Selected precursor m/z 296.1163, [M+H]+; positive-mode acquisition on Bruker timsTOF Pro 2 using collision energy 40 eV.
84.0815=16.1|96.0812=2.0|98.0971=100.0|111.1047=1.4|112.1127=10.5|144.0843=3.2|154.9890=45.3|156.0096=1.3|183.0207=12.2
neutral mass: 295.1079
formula: C10H16F3N5S
diagnostic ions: 84.0815 = tetrahydropyridinium (piperidine type)
smiles: FC(F)(F)Cn1nnnc1SCCN1CCCCC1
